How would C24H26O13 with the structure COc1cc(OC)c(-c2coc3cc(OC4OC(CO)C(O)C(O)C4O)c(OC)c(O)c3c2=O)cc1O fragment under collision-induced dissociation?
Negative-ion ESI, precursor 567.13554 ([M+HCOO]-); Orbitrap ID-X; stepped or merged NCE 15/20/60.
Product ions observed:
m/z 328.02053|100% 359.07494|93% 329.02846|64% 521.12892|60% 343.04386|57% 312.99707|36% 344.05135|32% 301.03340|13% 314.00469|12% 300.02555|11% 285.03930|8% 285.00261|8%
